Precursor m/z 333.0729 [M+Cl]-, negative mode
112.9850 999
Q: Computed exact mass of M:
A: 298.1041
Q: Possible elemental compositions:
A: C11H18N6S2 (+0.2 ppm), C13H13F3N4O (-2.2 ppm), C15H17ClF2N2 (-4.5 ppm); 18 CHNOPSFCl formulas within 5 ppm
Q: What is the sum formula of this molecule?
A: C13H13F3N4O
Q: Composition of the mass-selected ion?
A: C13H13ClF3N4O-
Q: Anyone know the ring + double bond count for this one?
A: 8
Q: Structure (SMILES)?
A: CCC(=O)NCc1cn(-c2cccc(C(F)(F)F)c2)nn1
Q: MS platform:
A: Orbitrap ID-X
Q: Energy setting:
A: 15% (normalized)
